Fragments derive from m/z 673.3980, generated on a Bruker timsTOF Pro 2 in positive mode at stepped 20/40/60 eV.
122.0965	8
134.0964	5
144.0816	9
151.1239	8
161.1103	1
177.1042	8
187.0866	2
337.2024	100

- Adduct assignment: [2M+H]+
- Composition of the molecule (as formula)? C20H24N4O
- The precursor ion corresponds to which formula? C40H49N8O2+
- Peak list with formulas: 337.2024 C20H25N4O+, 177.1042 C10H13N2O+, 151.1239 C9H15N2+, 144.0816 C10H10N+, 134.0964 C9H12N+, 122.0965 C8H12N+
- What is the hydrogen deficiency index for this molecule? 11
- What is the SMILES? C(Cc1cccc2[nH]ccc12)NC(=O)NCC(C)(C)c1ccncc1
